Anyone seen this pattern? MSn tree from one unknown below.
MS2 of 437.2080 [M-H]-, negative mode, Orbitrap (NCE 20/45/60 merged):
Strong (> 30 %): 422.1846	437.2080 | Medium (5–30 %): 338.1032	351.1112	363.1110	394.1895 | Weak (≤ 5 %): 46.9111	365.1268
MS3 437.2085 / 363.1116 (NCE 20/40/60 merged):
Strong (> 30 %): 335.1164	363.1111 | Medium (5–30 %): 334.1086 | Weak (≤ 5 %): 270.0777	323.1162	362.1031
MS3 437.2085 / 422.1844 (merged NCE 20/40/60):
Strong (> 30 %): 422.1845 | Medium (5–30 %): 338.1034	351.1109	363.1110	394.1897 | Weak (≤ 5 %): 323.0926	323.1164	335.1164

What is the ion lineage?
C26H25N6O-, minus C4H12N gives C22H13N5O-
C26H25N6O-, minus CH3 gives C25H22N6O-
Question: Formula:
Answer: C26H26N6O
Question: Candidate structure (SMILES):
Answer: COc1ccc(-c2nc3ccc(-c4nc5ccc(N6CCN(C)CC6)cc5[nH]4)cc3[nH]2)cc1
